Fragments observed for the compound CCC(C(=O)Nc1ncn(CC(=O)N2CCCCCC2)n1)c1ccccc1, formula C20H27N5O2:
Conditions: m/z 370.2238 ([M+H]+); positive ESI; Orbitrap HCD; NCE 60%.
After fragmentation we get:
[44.0496, 9]; [55.0543, 6]; [56.0496, 4]; [58.0651, 6]; [81.0699, 3]
[86.0602, 5]; [91.0544, 64]; [97.0511, 9]; [98.0966, 100]; [100.1123, 7]
[112.1123, 11]; [119.0859, 3]; [125.0459, 5]; [140.1075, 5]; [224.1518, 6]
